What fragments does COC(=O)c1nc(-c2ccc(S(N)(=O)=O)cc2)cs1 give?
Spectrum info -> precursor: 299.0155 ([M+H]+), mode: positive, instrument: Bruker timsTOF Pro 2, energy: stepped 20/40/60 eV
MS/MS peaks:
> 30 %: 159.0141, 266.9899, 299.0158
5–30 %: 79.9807, 89.0389, 114.0341, 117.0579, 133.0112, 158.0064, 285.0004
≤ 5 %: 101.0391, 116.0495, 118.0418, 132.0034, 186.0126
